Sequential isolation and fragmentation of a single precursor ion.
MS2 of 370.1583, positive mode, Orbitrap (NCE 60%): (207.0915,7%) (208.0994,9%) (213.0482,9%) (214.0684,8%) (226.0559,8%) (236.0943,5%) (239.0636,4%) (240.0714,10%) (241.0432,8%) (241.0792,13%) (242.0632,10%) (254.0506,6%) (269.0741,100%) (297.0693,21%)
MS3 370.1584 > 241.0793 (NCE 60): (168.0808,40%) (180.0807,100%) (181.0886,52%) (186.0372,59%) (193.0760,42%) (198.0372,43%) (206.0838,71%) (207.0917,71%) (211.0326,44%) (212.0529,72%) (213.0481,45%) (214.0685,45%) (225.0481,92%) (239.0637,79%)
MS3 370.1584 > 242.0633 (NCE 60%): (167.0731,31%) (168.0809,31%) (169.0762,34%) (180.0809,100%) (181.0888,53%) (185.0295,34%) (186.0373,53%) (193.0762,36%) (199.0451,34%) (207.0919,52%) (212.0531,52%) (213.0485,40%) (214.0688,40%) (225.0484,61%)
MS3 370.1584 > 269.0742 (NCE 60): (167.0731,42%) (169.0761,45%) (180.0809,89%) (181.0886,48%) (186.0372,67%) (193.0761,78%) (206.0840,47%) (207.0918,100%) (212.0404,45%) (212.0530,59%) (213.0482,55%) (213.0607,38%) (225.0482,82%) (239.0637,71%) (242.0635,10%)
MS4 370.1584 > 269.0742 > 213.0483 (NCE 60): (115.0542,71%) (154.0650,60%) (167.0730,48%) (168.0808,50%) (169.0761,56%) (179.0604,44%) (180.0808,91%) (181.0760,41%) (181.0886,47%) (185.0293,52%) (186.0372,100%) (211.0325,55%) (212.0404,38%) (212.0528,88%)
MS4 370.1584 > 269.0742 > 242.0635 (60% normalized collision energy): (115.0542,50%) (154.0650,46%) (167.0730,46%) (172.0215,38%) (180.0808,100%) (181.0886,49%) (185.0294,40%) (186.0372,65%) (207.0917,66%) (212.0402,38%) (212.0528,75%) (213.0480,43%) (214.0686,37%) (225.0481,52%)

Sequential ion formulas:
C20H24N3O2S+ -(C6H11NO2)-> C14H13N2S+
C20H24N3O2S+ -(C5H11NO)-> C15H13N2OS+ -(C3H4O)-> C12H9N2S+
C20H24N3O2S+ -(C5H11NO)-> C15H13N2OS+ -(CHN)-> C14H12NOS+
- So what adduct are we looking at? [M+H]+
- Formula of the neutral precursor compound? C20H23N3O2S
- What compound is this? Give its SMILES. CCN(CC)C(=O)c1sc2nc(-c3ccco3)c3c(c2c1N)CCCC3
